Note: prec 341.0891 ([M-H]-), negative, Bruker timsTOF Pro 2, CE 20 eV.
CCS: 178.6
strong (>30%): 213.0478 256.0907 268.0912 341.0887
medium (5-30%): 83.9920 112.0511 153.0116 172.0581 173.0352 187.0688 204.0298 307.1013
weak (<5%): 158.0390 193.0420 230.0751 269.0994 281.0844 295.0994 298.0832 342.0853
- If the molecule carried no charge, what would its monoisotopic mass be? 342.0962
- Deduce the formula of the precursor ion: C14H15F2N4O2S-
- Interpreted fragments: 256.0907 C11H12F2N3O2-; 213.0478 C9H7F2N2O2-; 193.0420 C9H6FN2O2-; 187.0688 C8H9F2N2O-; 173.0352 C9H5N2O2-; 172.0581 C8H8F2NO-
- Peak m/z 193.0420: C9H6FN2O2-
- The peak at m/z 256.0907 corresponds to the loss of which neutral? C3H3NS
- Formula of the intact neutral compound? C14H16F2N4O2S
- Rings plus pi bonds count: 8
- What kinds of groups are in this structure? urea, pyridine, thiazole
- What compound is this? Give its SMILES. CC(NC(=O)NCc1ccnc(OCC(F)F)c1)c1nccs1
- Identify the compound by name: 1-{[2-(2,2-difluoroethoxy)pyridin-4-yl]methyl}-3-[1-(1,3-thiazol-2-yl)ethyl]urea
